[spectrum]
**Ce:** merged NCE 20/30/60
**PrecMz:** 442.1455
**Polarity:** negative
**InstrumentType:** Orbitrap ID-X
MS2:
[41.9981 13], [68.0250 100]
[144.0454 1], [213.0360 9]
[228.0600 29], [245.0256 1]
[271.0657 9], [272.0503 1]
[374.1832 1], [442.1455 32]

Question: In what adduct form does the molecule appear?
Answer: [M-H]-
Question: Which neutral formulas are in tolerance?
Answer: C23H21N7OS (-0.1 ppm), C24H22N5O2P (+3.8 ppm), C14H28Cl2FN9S (-4.9 ppm); 106 CHNOPSFCl formulas within 5 ppm
Question: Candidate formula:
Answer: C23H21N7OS
Question: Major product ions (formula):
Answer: 271.0657 C13H11N4OS-, 228.0600 C12H10N3S-, 68.0250 C2H2N3-, 41.9981 CNO-
Question: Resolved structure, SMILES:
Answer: Cc1nn(C)c2nc(-c3cccs3)cc(C(=O)NCc3ccccc3Cn3cncn3)c12
